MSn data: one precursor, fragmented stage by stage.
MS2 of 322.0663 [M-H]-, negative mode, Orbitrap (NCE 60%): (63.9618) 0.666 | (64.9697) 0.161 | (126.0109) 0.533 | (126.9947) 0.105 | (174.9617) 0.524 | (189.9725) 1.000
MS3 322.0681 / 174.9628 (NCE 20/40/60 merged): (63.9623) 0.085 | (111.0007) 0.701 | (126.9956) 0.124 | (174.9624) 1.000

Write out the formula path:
C16H17ClNO2S-, minus C10H13N gives C6H4ClO2S-
Top-ranked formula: C16H18ClNO2S. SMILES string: CC(CCc1ccccc1)NS(=O)(=O)c1ccc(Cl)cc1. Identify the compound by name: 4-chloro-N-(4-phenylbutan-2-yl)benzenesulfonamide.
